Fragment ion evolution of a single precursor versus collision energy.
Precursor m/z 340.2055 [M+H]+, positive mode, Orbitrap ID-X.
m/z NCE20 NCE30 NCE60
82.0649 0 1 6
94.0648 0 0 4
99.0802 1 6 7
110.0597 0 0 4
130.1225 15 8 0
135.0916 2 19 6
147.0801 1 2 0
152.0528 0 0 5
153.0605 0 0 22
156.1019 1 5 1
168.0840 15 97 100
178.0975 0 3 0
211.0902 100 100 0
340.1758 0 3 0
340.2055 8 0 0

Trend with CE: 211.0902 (C10H15N2OS+) dominant early, 168.0840 (C9H14NS+) dominant late.
{"fragments": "211.0902 C10H15N2OS+; 168.0840 C9H14NS+; 153.0605 C8H11NS+; 135.0916 C8H11N2+; 130.1225 C7H16NO+", "formula": "C17H29N3O2S", "smiles": "c1sc(C(C)NC(=O)N(C)CC2CCOCC2)nc1C(C)(C)C"}
